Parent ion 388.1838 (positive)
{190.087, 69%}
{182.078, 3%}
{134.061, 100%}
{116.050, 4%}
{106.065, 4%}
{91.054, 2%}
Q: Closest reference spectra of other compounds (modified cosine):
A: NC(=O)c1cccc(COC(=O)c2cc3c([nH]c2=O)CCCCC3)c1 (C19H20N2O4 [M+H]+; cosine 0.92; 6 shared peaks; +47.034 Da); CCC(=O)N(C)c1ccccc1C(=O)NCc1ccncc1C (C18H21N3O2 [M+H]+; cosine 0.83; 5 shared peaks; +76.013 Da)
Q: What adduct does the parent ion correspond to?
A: [M+H]+
Q: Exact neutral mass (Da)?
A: 387.1758
Q: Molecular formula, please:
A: C21H23F2N3O2
Q: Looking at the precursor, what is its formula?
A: C21H24F2N3O2+
Q: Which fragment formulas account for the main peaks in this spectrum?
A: 190.087 C11H12NO2+; 182.078 C10H10F2N+; 116.050 C8H6N+; 106.065 C7H8N+
Q: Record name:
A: N-[1-(2,6-difluorophenyl)pyrrolidin-3-yl]-2-(N-methylpropanamido)benzamide
Q: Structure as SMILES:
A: CCC(=O)N(C)c1ccccc1C(=O)NC1CCN(c2c(F)cccc2F)C1
Q: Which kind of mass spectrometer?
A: Bruker timsTOF Pro 2
Q: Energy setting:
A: 40 eV
Q: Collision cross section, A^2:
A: 184.9
